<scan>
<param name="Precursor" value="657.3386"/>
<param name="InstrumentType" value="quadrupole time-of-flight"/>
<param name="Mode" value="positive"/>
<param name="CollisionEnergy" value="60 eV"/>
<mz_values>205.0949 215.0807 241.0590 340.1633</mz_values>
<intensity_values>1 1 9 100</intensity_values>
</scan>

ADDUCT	[2M+Na]+
FORMULA	C17H23N3O3
SMILES	O=C(NCC(=O)N1CCOc2ccccc21)NC1CCCCC1
